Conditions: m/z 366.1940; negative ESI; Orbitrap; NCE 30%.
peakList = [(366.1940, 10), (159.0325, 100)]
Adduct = [M-H]-
Formula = C20H25N5O2
Fragments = 159.0325 C9H5NO2-
Rdbe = 11
Smiles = C1CCCC(n2nnnc2CCCCOc2ccc3[nH]c(=O)ccc3c2)C1
Name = 3,4-Dehydro Cilostazol
